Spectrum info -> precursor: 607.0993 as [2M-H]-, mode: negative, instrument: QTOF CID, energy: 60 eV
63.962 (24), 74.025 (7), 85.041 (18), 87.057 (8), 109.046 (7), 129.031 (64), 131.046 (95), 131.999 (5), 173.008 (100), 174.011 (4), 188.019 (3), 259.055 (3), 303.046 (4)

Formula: C11H13FN2O5S
Diagnostic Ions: 74.025 = glycinate
Rdbe: 6
Groups: carboxylic acid, amide, sulfonamide, benzene ring, aryl fluoride
Smiles: C(=O)(O)CNC(=O)CNS(=O)(=O)Cc1ccc(F)cc1
